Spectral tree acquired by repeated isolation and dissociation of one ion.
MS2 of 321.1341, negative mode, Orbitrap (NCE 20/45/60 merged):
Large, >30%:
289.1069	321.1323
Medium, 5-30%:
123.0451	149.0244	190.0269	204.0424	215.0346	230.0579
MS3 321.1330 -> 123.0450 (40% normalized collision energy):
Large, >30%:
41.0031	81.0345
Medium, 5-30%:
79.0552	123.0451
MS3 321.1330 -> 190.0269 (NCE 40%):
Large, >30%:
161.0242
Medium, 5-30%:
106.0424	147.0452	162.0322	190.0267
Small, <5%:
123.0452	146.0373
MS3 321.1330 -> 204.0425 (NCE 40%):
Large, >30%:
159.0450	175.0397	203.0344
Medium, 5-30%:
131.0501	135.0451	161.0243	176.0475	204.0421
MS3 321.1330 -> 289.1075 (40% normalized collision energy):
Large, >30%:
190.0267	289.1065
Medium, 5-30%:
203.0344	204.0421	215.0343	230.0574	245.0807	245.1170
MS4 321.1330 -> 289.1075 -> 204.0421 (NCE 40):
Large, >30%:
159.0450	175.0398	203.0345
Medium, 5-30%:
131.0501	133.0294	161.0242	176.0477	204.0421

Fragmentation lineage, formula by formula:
C17H21O6- -(CH4O)-> C16H17O5-
Question: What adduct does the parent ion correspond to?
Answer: [M-H]-
Question: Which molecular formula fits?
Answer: C17H22O6
Question: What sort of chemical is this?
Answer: Macrolides and analogues
Question: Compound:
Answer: 11-beta-methoxycurvularin
Question: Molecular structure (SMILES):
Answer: COC1CCCC(C)OC(=O)Cc2cc(O)cc(O)c2C(=O)C1
